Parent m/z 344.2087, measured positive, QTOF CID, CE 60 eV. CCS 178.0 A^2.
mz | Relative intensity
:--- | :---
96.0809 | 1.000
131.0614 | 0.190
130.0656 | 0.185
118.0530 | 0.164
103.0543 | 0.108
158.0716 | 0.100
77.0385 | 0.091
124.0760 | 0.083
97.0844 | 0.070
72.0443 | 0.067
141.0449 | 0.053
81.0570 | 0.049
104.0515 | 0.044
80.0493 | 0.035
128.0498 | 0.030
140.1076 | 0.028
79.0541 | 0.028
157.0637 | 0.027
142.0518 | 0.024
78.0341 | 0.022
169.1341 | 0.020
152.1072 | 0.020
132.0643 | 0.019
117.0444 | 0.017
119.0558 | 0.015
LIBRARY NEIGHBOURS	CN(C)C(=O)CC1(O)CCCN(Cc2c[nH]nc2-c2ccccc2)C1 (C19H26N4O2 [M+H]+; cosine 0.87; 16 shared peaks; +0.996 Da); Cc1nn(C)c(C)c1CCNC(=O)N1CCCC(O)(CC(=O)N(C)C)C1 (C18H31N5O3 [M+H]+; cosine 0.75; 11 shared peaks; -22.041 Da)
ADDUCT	[M+H]+
FORMULA	C18H25N5O2
PRECURSOR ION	C18H26N5O2+
SMILES	c1ncccc1-c1n[nH]cc1CN1CCCC(O)(CC(=O)N(C)C)C1
